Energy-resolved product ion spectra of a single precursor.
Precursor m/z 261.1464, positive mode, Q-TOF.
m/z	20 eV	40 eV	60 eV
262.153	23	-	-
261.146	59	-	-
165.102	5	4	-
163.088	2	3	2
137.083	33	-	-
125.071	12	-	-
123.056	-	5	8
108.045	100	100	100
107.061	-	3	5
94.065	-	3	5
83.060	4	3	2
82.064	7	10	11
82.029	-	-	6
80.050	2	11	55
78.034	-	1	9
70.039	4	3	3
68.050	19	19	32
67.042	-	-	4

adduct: [M+H]+
fragments: 137.083 C6H9N4+; 125.071 C6H9N2O+; 108.045 C6H6NO+; 82.064 C5H8N+; 80.050 C5H6N+; 68.050 C4H6N+
formula: C12H16N6O
smiles: Cn1cccc1C(=O)NC1CNCC1n1ccnn1
